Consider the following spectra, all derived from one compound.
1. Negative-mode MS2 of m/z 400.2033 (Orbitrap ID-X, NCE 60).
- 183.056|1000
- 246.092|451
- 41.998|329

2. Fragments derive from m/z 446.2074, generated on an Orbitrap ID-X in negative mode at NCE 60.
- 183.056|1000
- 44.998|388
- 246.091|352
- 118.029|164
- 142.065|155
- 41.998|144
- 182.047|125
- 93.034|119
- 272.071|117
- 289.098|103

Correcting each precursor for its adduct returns 401.2106 from 400.2033 as [M-H]-, 401.2092 from 446.2074 as [M+HCOO]-.
FORMULA: C25H27N3O2
FRAGMENTS: from the [M+HCOO]- precursor, 246.091 C17H12NO-; 183.056 C11H7N2O-; 142.065 C10H8N-; 118.029 C7H4NO-; 41.998 CNO-
SMILES: Cc1nc2ccccc2cc1C(=O)NC1CC2(CCN(C)CC2)Oc2ccccc21
